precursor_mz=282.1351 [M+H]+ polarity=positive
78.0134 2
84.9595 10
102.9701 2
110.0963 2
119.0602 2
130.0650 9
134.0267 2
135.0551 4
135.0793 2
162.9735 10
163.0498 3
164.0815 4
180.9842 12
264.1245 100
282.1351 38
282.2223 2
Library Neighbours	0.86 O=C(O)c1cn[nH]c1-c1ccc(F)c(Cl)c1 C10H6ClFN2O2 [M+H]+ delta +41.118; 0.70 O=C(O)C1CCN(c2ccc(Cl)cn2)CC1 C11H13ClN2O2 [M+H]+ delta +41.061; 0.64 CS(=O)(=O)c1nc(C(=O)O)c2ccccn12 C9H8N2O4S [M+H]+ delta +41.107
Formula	C15H15N5O
Fragments	264.1245 C15H14N5+; 164.0815 C8H10N3O+; 135.0551 C7H7N2O+
Smiles	n1c(C(=O)Nc2cc3n(n2)CCCC3)ccc(C#N)c1C
Instrument	Orbitrap ID-X
Collision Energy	30% (normalized)
